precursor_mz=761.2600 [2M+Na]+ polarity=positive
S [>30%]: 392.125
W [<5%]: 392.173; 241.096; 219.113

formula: C16H23N3O5S
precursor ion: C32H46N6NaO10S2+
smiles: COc1cccc(C(=O)N2CCCC(S(=O)(=O)N3CCOCC3)C2)n1
instrument: Bruker timsTOF Pro 2
collision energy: 60 eV
ccs: 257.1
